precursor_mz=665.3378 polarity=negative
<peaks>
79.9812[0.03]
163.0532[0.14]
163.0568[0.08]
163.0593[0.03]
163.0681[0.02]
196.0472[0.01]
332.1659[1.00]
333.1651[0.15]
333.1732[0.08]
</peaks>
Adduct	[2M-H]-
Neutral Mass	333.1722
Formula	C14H27N3O4S
Fragments	163.0532 C5H11N2O2S-
Groups	amide, tertiary amine, sulfonamide, piperidine, morpholine
Smiles	C1CCC(S(N)(=O)=O)CN1C(=O)CCCCN1CCOCC1
Instrument	Bruker timsTOF Pro 2
Collision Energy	stepped 20/40/60 eV
Ccs	253.8
